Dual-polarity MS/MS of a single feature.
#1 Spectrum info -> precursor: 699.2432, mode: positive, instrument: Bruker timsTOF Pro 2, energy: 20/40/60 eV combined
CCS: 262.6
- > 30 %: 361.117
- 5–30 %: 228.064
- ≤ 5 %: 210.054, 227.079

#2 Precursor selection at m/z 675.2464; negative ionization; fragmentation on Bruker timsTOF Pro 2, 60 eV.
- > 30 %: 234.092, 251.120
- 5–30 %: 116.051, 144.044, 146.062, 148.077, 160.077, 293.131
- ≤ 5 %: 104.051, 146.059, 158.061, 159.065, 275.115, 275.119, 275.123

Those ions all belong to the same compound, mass 338.1270 from 699.2432 as [2M+Na]+, 338.1268 from 675.2464 as [2M-H]-.
1. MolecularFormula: C19H18N2O4
2. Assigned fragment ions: from the [2M-H]- precursor, 293.131 C18H17N2O2-, 251.120 C16H15N2O-, 234.092 C16H12NO-, 160.077 C10H10NO-, 116.051 C8H6N-
3. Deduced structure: CC(=O)N1c2ccccc2CC1C(=O)NC(C(=O)O)c1ccccc1
4. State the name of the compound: 2-{[(2S)-1-acetyl-2,3-dihydro-1H-indol-2-yl]formamido}-2-phenylacetic acid
